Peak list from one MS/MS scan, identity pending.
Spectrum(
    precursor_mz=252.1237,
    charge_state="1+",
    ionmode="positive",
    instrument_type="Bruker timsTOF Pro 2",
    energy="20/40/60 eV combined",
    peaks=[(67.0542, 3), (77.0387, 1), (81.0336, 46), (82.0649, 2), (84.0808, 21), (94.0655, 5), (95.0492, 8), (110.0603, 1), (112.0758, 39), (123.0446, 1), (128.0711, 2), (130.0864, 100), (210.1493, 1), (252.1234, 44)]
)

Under [M+H]+, neutral M equals 252.1237 - 1.0073 = 251.1164 Da.
Against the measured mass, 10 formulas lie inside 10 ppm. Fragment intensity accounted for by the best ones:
C10H18FNO5 -1.9 ppm, 72%
C13H17NO4 +2.7 ppm, 99%
C8H18ClN5O2 +6.1 ppm, 72%
C7H18N5O3P +6.8 ppm, 98%
C11H14FN5O -7.2 ppm, 99%
Tied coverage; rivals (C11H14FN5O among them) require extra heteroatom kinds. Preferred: C13H17NO4, +2.7 ppm, RDBE 6.
Peak-by-peak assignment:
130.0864 C6H12NO2+, loss of C7H6O2
112.0758 C6H10NO+, loss of C7H8O3
95.0492 C6H7O+, loss of C7H11NO3
84.0808 C5H10N+, loss of C8H8O4; tetrahydropyridinium (piperidine type)
81.0336 C5H5O+, loss of C8H13NO3
Fragment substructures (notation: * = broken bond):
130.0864 *N1CCC(C(=O)O)CC1
95.0492 *CCc1ccco1
84.0808 *C1CCN(*)CC1
81.0336 *Cc1ccco1
Pretty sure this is O=C(O)C1CCN(C(=O)CCc2ccco2)CC1 - formula checks out as C13H17NO4.
